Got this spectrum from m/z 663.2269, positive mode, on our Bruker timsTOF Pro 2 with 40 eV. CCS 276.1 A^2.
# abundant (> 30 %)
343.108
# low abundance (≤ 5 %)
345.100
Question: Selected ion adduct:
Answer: [2M+Na]+
Question: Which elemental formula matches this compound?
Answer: C16H20N2O3S
Question: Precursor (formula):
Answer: C32H40N4NaO6S2+
Question: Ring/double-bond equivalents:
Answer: 8
